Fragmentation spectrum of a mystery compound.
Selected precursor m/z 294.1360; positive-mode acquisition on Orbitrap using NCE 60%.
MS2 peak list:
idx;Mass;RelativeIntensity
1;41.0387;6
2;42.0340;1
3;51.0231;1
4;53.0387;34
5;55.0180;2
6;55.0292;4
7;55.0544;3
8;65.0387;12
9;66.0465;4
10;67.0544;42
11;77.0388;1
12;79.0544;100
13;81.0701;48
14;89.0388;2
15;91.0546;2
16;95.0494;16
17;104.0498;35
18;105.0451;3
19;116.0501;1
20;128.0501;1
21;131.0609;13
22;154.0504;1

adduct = [M+H]+
neutral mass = 293.1277
precursor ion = C16H16N5O+
fragments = 81.0701 C6H9+; 79.0544 C6H7+; 67.0544 C5H7+
formula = C16H15N5O
rdbe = 12
groups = benzene ring
smiles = c1ccc(-c2n[nH]nc2-c2noc(C3CC4(CC4)C3)n2)cc1
